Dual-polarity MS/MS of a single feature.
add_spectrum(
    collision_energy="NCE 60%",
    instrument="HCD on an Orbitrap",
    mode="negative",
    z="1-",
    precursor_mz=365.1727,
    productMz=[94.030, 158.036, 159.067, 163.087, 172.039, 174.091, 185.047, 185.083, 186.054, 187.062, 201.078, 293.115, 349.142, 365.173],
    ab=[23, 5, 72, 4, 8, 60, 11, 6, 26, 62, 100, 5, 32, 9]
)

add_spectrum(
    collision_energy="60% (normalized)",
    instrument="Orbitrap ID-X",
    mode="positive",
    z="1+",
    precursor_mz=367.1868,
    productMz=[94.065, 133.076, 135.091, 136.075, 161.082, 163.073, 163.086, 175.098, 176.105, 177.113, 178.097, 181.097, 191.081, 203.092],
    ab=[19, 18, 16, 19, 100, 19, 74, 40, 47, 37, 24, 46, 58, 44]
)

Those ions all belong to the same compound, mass 366.1800 from 365.1727 as [M-H]-, 366.1795 from 367.1868 as [M+H]+.
{"formula": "C19H22N6O2", "fragments": "from the [M+H]+ precursor, 203.092 C10H11N4O+, 191.081 C10H11N2O2+, 176.105 C9H12N4+, 163.086 C9H11N2O+, 161.082 C8H9N4+", "smiles": "n1c(N(C)C)[nH]c2cc(NC(=O)c3cncc(N4CCOCC4)c3)ccc12", "name": "N-[2-(dimethylamino)-1H-1,3-benzodiazol-5-yl]-5-(morpholin-4-yl)pyridine-3-carboxamide"}
